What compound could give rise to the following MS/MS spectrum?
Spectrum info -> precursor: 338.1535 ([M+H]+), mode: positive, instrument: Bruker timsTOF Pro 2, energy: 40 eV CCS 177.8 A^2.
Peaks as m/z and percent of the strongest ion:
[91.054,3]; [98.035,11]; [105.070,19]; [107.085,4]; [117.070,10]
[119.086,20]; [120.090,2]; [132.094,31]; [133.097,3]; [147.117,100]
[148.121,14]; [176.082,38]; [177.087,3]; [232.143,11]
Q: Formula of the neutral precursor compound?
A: C16H23N3O3S
Q: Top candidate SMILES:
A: CCCn1c(O)nnc1S(=O)(=O)Cc1ccc(C(C)(C)C)cc1
